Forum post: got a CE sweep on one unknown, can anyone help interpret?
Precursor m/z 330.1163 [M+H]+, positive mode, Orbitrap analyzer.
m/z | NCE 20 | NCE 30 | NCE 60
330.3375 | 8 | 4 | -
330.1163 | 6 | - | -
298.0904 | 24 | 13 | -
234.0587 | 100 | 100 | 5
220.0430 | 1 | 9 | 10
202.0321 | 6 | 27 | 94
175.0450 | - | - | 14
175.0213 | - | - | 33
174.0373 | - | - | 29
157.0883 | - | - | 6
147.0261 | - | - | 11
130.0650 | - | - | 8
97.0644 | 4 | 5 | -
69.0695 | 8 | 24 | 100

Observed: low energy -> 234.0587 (C12H12NO2S+) base peak; high energy -> 69.0695 (C5H9+) base peak.
- Assign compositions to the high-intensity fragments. 298.0904 C17H16NO2S+, 234.0587 C12H12NO2S+, 220.0430 C11H10NO2S+, 202.0321 C11H8NOS+, 175.0450 C10H9NS+, 175.0213 C10H7OS+, 174.0373 C10H8NS+, 69.0695 C5H9+
- Formula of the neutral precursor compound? C18H19NO3S
- 2D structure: COC(=O)c1cc(-c2ccccc2)sc1NC(=O)C1CCCC1
